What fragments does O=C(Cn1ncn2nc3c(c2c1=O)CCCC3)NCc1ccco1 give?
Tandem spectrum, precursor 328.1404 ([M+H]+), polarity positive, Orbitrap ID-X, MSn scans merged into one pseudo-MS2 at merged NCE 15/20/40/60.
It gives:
>30%: 231.0878 [C11H11N4O2+]; 203.0927 [C10H11N4O+]; 149.0709; 81.0333 [C5H5O+]. 5-30%: 167.0815; 53.0385 [C4H5+]. <5%: 328.1400 [C16H18N5O3+]; 246.0986 [C11H12N5O2+]; 176.0818; 94.0651 [C6H8N+]; 77.0385; 67.0541.
